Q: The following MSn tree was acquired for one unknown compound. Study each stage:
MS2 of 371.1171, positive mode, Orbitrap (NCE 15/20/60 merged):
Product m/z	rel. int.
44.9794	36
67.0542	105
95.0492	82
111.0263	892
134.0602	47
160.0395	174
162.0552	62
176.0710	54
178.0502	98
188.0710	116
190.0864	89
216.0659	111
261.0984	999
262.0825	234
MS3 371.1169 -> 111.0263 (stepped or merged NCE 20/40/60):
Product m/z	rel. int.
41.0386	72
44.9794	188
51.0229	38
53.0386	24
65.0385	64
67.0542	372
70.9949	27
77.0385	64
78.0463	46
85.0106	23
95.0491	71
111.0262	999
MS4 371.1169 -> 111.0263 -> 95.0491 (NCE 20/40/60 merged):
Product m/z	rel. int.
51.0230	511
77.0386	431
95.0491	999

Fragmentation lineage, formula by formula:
C18H19N4O3S+ -(C12H12N4O3)-> C6H7S+
Q: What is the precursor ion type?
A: [M+H]+
Q: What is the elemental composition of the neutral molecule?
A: C18H18N4O3S
Q: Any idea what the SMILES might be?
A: Cc1c(C(=O)NC(C)c2ccsc2)nnn1-c1ccc2c(c1)OCCO2
